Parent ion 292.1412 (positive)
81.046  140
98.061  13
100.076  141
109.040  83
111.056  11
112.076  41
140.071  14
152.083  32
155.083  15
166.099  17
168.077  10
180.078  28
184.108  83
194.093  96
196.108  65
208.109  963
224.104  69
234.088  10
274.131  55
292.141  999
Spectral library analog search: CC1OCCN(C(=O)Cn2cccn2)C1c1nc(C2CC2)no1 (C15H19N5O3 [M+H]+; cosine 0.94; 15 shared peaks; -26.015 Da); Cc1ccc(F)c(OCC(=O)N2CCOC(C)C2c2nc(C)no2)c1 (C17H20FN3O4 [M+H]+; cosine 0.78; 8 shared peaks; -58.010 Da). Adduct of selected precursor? [M+H]+. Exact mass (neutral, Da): 291.1331. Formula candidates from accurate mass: C10H18FN5O4 (-1.2 ppm), C13H17N5O3 (+2.7 ppm), C11H22N3O4P (-3.0 ppm), C10H21ClF3N3O (+4.8 ppm), C11H14FN9 (-5.8 ppm); 18 CHNOPSFCl formulas within 10 ppm. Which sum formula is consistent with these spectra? C13H17N5O3. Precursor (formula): C13H18N5O3+. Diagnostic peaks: 100.076 = methylene-morpholinium. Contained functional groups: amide; morpholine; pyrazole. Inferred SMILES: Cc1noc(C2C(C)OCCN2C(=O)Cn2cccn2)n1. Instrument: Bruker timsTOF Pro 2. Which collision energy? 20 eV. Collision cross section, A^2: 165.6.
